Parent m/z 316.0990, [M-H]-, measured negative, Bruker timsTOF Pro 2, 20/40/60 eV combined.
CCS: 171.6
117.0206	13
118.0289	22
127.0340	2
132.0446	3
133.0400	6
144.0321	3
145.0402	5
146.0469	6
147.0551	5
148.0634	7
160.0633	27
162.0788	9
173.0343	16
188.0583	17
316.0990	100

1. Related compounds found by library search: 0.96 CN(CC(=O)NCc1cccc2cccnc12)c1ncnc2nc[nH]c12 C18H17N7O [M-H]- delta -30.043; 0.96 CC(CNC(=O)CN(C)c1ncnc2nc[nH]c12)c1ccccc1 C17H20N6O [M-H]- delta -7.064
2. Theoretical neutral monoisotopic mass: 317.1059
3. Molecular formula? C13H15N7OS
4. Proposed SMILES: C(C(=O)NCc1csc(C)n1)N(C)c1ncnc2nc[nH]c12
